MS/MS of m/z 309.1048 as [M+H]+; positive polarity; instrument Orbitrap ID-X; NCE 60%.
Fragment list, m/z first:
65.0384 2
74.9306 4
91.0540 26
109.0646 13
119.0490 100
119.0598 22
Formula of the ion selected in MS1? C18H17N2OS+
Interpret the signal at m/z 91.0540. C7H7+
Name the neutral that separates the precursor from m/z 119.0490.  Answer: C10H10N2S
Write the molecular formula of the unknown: C18H16N2OS
double_bond_equivalents: 12
Deduced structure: Cc1ccc(C(=O)Nc2ncc(Cc3ccccc3)s2)cc1
Proper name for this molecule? N-(5-benzyl-1,3-thiazol-2-yl)-4-methylbenzamide
